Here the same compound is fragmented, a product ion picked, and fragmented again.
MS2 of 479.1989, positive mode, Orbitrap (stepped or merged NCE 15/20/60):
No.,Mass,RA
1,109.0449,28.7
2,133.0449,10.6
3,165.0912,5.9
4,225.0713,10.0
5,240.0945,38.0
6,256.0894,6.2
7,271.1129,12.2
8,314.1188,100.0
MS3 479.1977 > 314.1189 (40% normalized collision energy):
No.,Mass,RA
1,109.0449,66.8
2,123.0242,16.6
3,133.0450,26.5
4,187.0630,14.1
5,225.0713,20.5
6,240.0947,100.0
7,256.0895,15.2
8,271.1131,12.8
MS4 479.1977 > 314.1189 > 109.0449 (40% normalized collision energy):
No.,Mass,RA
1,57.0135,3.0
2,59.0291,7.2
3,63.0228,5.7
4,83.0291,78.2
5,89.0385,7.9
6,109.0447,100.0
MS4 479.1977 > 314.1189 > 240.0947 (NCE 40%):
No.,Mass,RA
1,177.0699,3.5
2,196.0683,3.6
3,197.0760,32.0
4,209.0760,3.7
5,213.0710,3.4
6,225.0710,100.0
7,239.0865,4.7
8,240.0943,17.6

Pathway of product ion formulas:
C27H28FN2O5+ -(C9H11NO2)-> C18H17FNO3+ -(C11H11NO3)-> C7H6F+
C27H28FN2O5+ -(C9H11NO2)-> C18H17FNO3+ -(C2H4NO2)-> C16H13FO+
Selected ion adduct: [M+H]+
Q: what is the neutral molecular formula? C27H27FN2O5
Top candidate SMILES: COc1cc2c(cc1OC)C(c1ccc(F)cc1)N(C(=O)NC(Cc1ccccc1)C(=O)O)CC2
